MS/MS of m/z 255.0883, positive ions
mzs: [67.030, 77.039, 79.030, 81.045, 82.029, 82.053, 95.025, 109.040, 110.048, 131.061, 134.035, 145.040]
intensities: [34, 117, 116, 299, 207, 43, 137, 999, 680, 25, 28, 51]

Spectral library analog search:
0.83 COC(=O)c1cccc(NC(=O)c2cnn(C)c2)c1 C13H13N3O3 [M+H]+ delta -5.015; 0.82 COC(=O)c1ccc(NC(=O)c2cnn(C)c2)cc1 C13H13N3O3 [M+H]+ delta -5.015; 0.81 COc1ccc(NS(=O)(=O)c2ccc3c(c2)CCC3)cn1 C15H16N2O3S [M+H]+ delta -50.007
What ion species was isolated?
[M+H]+
Formula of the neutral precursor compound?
C13H10N4O2
Looking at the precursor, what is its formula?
C13H11N4O2+
Assign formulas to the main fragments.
145.040 C8H5N2O+; 110.048 C5H6N2O+; 109.040 C5H5N2O+; 95.025 C4H3N2O+; 82.053 C4H6N2+; 81.045 C4H5N2+; 79.030 C4H3N2+; 77.039 C6H5+
Translate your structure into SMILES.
COc1cncc(-c2nc(-c3ccccc3)no2)n1
Which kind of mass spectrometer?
Bruker timsTOF Pro 2
Collision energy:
40 eV
CCS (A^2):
164.1
